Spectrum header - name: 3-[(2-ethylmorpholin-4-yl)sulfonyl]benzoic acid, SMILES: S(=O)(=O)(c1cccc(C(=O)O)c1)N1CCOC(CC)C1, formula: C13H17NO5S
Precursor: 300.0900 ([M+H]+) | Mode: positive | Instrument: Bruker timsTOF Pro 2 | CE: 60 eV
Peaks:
    65.039 100% (C5H5+)
    75.023 34% (C6H3+)
    76.031 21% (C6H4+)
    84.081 72% (C5H10N+)
    93.033 35% (C6H5O+)
    100.076 29% (C5H10NO+)
    103.019 27% (C7H3O+)
    121.028 89% (C7H5O2+)
CCS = 164.7
